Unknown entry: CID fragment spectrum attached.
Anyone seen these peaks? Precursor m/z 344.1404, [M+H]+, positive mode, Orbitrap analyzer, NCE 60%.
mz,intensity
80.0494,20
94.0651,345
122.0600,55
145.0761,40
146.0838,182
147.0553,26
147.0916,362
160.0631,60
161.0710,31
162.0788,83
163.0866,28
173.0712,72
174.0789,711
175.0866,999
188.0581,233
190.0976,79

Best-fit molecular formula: C18H18FN3O3. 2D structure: Cn1cc(-c2ccco2)nc1CCNC(=O)COc1ccc(F)cc1.
